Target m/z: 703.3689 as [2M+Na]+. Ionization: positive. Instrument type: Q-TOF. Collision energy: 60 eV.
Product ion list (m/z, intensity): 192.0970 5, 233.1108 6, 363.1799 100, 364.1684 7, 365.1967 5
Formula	C19H24N4O2
Fragments	363.1799 C19H24N4NaO2+
Smiles	Cc1cc(C)c(NC(=O)CN2CCc3c(ncn(C)c3=O)C2)c(C)c1
Name	2-{3-methyl-4-oxo-3H,4H,5H,6H,7H,8H-pyrido[3,4-d]pyrimidin-7-yl}-N-(2,4,6-trimethylphenyl)acetamide
